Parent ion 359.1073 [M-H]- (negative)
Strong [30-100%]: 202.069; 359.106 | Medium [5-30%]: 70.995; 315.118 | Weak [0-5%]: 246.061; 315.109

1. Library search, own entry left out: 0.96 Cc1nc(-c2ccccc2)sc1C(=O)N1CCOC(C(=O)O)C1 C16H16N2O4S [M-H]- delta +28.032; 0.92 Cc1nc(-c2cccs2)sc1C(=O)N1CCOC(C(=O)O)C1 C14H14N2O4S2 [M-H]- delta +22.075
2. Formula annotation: C18H20N2O4S
3. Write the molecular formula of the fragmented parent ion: C18H19N2O4S-
4. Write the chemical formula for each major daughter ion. 315.118 C17H19N2O2S-, 202.069 C12H12NS-
5. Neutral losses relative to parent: CO2 (carbon dioxide) to 315.118
6. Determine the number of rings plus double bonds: 10
7. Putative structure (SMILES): Cc1ccc(-c2nc(C)c(C(=O)N3CCOC(C(=O)O)C3)s2)c(C)c1
8. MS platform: Bruker timsTOF Pro 2
9. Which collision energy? 20/40/60 eV combined
10. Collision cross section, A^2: 199.8
